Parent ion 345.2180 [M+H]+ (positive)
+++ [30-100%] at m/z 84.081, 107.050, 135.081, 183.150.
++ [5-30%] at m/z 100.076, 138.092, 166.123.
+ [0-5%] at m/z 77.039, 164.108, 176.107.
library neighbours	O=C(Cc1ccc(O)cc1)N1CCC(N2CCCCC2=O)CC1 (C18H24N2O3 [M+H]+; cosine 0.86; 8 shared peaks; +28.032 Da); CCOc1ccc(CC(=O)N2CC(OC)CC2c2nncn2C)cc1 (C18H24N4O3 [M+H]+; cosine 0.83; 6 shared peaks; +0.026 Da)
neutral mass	344.2100
formula	C20H28N2O3
diagnostic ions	107.050 = hydroxybenzyl; 84.081 = tetrahydropyridinium (piperidine type); 77.039 = phenyl
smiles	CCOc1ccc(CC(=O)N2CCC(N3CCCCC3=O)CC2)cc1
instrument	Bruker timsTOF Pro 2
collision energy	40 eV
ccs	188.7
